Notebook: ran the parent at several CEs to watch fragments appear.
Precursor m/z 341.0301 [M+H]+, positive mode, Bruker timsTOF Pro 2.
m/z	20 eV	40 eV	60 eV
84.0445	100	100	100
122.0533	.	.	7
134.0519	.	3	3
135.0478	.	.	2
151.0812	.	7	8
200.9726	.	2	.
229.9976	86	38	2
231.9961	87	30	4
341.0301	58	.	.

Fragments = 229.9976 C9H10BrFN+; 84.0445 C4H6NO+
Formula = C14H14BrFN2O2
Name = (5R)-5-(5-bromo-8-fluoro-1,2,3,4-tetrahydroisoquinoline-2-carbonyl)pyrrolidin-2-one
Smiles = O=C1CCC(C(=O)N2CCc3c(Br)ccc(F)c3C2)N1
